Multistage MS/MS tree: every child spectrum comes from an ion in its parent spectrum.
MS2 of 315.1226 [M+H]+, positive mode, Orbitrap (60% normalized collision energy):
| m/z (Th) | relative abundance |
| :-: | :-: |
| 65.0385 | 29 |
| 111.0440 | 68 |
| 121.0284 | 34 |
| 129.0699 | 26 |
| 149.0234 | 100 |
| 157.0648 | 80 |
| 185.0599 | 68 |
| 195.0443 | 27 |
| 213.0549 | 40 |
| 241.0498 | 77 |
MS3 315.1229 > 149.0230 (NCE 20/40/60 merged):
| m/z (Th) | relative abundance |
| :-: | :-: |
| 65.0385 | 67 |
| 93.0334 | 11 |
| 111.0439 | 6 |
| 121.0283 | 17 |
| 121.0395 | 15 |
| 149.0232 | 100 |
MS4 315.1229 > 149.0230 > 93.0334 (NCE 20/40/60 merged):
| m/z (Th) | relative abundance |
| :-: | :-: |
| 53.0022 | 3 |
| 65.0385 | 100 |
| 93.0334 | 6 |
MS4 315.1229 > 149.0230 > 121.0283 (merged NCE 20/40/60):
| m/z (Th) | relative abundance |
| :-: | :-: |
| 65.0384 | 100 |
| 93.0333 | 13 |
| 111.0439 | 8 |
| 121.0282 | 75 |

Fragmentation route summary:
C18H19O5+ -(C10H14O2)-> C8H5O3+ -(C2O2)-> C6H5O+
C18H19O5+ -(C10H14O2)-> C8H5O3+ -(CO)-> C7H5O2+
Which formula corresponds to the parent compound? C18H18O5
Propose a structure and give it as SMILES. CCOc1ccc(C(=O)c2ccccc2C(=O)O)cc1OCC
